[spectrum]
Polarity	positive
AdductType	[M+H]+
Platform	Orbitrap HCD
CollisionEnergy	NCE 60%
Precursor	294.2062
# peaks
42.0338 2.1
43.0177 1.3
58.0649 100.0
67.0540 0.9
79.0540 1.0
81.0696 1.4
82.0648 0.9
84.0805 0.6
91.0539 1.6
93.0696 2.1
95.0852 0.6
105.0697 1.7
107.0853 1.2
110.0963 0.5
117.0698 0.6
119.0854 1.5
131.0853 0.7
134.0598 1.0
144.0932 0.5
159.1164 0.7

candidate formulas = C17H27NO3 (-0.6 ppm), C10H27N7OS (-2.9 ppm), C11H28N5O2P (+2.9 ppm); 7 CHNOPSFCl formulas within 5 ppm
formula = C17H27NO3
groups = lactone; tertiary amine; epoxide
smiles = CC1=CCCC2(C)OC2C2OC(=O)C(CN(C)C)C2CC1
name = DMAPT
